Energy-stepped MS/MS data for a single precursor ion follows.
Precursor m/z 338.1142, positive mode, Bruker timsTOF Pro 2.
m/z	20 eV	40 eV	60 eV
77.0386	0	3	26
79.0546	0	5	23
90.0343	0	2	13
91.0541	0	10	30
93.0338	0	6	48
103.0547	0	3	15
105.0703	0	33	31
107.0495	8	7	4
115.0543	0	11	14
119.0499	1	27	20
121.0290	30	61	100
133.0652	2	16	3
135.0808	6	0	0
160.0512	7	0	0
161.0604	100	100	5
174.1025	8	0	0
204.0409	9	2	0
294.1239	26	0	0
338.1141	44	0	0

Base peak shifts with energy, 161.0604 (C10H9O2+) first, then 121.0290 (C7H5O2+) at the top of the ramp.
Adduct: [M+H]+
Assign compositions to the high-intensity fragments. 294.1239 C17H16N3O2+; 161.0604 C10H9O2+; 133.0652 C9H9O+; 121.0290 C7H5O2+; 119.0499 C8H7O+; 115.0543 C9H7+; 105.0703 C8H9+; 103.0547 C8H7+
Determine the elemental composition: C18H15N3O4
Proposed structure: N(C(=O)c1ccc(OCC=C)cc1)c1cccc(-c2noc(=O)[nH]2)c1
